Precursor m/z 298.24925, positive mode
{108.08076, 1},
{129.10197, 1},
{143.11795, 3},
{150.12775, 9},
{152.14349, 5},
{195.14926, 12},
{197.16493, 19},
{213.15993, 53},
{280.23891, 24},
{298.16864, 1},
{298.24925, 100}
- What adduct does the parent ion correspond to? [M+H]+
- Formulas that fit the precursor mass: C16H31N3O2 (+1.2 ppm)
- Assigned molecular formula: C16H31N3O2
- Fragmentation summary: 280.23891 C16H30N3O+, 213.15993 C11H21N2O2+, 197.16493 C11H21N2O+, 195.14926 C11H19N2O+, 150.12775 C10H16N+
- Rings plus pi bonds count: 3
- What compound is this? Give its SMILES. CC(C)NC(=O)CN1CCC(O)(CN2CCCCC2)CC1
- Instrument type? Orbitrap ID-X
- CE: 20% (normalized)
